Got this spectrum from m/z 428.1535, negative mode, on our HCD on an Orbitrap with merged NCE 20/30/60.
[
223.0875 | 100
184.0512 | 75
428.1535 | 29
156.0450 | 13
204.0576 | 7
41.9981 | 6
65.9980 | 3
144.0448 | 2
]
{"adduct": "[M-H]-", "neutral_mass": "429.1601", "formula": "C24H20FN5O2", "diagnostic_ions": "41.9981 = cyanate", "rdbe": "17", "smiles": "CC(NC(=O)c1cn[nH]c1-c1ccccc1F)c1ccc(NC(=O)c2ccncc2)cc1"}
